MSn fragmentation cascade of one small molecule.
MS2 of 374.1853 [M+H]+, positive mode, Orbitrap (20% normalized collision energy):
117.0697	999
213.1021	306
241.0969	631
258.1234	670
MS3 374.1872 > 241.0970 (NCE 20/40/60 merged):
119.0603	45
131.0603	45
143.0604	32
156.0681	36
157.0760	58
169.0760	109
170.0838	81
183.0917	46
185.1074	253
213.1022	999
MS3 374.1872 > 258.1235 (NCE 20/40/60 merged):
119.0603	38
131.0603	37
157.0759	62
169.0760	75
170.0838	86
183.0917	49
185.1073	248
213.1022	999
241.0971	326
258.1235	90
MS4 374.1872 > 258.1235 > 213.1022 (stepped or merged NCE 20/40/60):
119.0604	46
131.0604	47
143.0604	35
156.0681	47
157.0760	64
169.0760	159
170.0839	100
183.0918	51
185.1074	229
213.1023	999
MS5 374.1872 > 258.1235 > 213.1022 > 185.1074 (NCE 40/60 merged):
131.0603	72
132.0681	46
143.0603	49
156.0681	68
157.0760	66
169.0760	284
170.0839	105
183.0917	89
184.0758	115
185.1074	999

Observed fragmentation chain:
C23H24N3O2+ -(C9H11N)-> C14H13N2O2+
C23H24N3O2+ -(C9H8)-> C14H16N3O2+ -(CH3NO)-> C13H13N2O+ -(CO)-> C12H13N2+
Formula: C23H23N3O2
Smiles: O=C(CN1C(=O)C2CCCC2=Nc2ccccc21)NC1CCc2ccccc21
